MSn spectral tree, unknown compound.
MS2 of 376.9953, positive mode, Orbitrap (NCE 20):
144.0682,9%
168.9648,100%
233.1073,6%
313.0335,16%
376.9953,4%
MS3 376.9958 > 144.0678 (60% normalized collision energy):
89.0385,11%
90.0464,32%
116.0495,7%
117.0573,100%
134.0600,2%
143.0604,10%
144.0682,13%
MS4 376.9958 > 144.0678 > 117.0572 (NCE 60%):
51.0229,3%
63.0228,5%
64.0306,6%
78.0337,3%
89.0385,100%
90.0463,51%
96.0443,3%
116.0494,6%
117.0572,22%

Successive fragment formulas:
C16H14BrN2O2S+ -(C7H6BrO2S)-> C9H8N2+ -(CHN)-> C8H7N+
Precursor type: [M+H]+
Provide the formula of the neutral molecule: C16H13BrN2O2S
Structure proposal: c1cc(Br)ccc1CS(=O)(=O)Nc1cccc2cccnc12
Identified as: (4-bromophenyl)-N-(8-quinolinyl)methanesulfonamide
